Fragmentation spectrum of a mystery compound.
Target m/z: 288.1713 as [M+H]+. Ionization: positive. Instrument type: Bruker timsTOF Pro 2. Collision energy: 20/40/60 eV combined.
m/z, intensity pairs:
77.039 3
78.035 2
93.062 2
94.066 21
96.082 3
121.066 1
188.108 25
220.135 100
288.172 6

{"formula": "C16H21N3O2", "groups": "methoxy; tertiary amine; benzene ring; pyrrolidine; imidazole", "name": "2-[(4R)-4-methoxy-1-(2-phenoxyethyl)pyrrolidin-2-yl]-1H-imidazole", "smiles": "COC1CC(c2ncc[nH]2)N(CCOc2ccccc2)C1"}
